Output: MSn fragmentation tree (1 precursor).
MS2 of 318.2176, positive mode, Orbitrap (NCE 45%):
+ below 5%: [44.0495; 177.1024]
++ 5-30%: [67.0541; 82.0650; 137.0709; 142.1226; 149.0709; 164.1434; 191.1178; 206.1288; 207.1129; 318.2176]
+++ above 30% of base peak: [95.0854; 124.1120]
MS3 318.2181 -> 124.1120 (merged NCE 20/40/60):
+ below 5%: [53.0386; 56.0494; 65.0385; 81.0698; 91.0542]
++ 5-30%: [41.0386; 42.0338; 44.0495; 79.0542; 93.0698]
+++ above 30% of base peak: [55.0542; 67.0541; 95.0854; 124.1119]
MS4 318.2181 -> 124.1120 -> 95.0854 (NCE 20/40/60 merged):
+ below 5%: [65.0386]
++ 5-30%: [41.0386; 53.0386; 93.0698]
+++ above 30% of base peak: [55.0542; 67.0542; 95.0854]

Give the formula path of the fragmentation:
C18H28N3O2+ -(C10H14N2O2)-> C8H14N+ -(CH3N)-> C7H11+
1. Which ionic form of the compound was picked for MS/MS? [M+H]+
2. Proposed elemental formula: C18H27N3O2
3. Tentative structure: n1c(C2CC2)ccc(=O)n1CC1CN(CC2(O)CCCCC2)C1
